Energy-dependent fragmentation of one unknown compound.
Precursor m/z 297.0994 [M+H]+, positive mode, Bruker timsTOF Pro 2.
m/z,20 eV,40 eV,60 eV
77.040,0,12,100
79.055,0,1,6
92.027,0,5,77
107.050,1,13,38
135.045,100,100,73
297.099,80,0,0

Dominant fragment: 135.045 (C8H7O2+) at low energy, 77.040 (C6H5+) at high energy.
formula	C15H12N4O3
smiles	COc1ccc(C(=O)Oc2ccc(-n3cnnn3)cc2)cc1
